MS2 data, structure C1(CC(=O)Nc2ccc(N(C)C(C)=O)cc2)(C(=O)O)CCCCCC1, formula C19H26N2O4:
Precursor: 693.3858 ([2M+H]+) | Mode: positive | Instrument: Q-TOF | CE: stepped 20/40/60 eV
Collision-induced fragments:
165.103 0.22 (C9H13N2O+)
191.083 0.04 (C10H11N2O2+)
207.112 0.02 (C11H15N2O2+)
301.191 0.55 (C18H25N2O2+)
329.185 0.38 (C19H25N2O3+)
347.196 1.00 (C19H27N2O4+)
